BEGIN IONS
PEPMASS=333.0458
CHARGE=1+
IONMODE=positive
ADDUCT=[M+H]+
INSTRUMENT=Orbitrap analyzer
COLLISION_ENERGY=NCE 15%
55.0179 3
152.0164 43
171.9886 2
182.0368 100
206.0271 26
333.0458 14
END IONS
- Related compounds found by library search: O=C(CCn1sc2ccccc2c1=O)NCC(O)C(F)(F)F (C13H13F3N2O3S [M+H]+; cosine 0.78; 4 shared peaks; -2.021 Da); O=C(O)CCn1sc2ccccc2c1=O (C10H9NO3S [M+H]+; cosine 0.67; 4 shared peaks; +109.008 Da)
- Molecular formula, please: C16H13ClN2O2S
- Which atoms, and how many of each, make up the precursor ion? C16H14ClN2O2S+
- Identified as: 3-(1,3-benzoxazol-2-ylsulfanyl)-N-(2-chlorophenyl)propanamide
- Report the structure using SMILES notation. O=C(CCSc1nc2ccccc2o1)Nc1ccccc1Cl
